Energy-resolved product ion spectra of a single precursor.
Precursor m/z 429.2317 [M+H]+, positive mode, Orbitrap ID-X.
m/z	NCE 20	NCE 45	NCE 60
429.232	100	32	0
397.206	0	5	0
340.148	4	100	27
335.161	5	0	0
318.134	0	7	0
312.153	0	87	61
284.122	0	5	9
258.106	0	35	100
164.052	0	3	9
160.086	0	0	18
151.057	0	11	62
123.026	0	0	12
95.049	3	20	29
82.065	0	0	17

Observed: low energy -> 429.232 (C23H33N4O2S+) base peak; high energy -> 258.106 (C14H16N3S+) base peak.
- Annotate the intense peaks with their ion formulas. 340.148 C19H22N3OS+; 312.153 C18H22N3S+; 258.106 C14H16N3S+; 160.086 C9H10N3+; 151.057 C9H11S+; 95.049 C6H7O+; 82.065 C5H8N+
- So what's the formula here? C23H32N4O2S
- Assigned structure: COCCCNC(=O)C1CCN(c2ccc(Sc3ccc(C(C)C)cc3)nn2)CC1
- Identify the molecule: N-(3-METHOXYPROPYL)-1-(6-{[4-(PROPAN-2-YL)PHENYL]SULFANYL}PYRIDAZIN-3-YL)PIPERIDINE-4-CARBOXAMIDE
